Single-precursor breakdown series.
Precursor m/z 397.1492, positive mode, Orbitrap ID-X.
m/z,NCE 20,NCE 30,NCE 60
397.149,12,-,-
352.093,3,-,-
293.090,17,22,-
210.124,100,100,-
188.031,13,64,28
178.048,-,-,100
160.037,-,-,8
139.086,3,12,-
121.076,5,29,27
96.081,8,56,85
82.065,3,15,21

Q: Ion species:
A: [M+H]+
Q: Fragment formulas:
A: 210.124 C10H16N3O2+; 188.031 C8H5F3NO+; 139.086 C7H11N2O+; 121.076 C7H9N2+; 96.081 C6H10N+
Q: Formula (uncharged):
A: C18H19F3N4O3
Q: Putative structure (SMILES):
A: COCc1nnc(C23CCC2CCN3C(=O)Cc2cc(C(F)(F)F)ccn2)o1
